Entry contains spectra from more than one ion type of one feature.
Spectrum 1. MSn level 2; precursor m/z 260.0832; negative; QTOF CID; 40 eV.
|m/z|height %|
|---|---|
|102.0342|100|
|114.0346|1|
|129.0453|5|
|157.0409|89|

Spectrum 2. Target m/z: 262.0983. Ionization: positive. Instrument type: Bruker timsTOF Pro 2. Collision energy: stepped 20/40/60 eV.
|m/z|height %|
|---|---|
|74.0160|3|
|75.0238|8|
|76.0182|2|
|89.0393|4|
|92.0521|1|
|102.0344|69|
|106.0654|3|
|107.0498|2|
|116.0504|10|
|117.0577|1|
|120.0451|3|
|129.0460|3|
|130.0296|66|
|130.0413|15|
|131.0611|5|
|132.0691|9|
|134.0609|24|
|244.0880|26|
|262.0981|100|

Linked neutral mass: 261.0905 from 260.0832 as [M-H]-; 261.0910 from 262.0983 as [M+H]+
Q: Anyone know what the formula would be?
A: C16H11N3O
Q: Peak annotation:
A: from the [M-H]- precursor, 157.0409 C9H5N2O-; 129.0453 C8H5N2-; 102.0342 C7H4N-
Q: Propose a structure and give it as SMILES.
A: N#Cc1ccc(C(=O)Nc2ccc3[nH]ccc3c2)cc1
